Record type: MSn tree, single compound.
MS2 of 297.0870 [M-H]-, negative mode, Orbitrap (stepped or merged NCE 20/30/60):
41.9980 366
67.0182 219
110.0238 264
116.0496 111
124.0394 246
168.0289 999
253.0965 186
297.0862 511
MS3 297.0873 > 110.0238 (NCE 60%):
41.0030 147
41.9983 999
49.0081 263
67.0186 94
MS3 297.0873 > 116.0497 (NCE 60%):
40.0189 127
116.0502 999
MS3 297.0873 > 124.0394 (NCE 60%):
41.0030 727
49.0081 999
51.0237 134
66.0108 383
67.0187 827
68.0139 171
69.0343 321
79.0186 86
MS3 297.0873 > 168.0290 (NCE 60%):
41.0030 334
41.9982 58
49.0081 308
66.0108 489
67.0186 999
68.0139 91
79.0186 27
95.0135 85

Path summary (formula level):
C16H13N2O4- -(C11H9NO2)-> C5H4NO2-
C16H13N2O4- -(C8H7NO4)-> C8H6N-
C16H13N2O4- -(C9H7N)-> C7H6NO4-
1. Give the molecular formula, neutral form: C16H14N2O4
2. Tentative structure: O=C(NC(Cc1c[nH]c2ccccc12)C(=O)O)c1ccco1
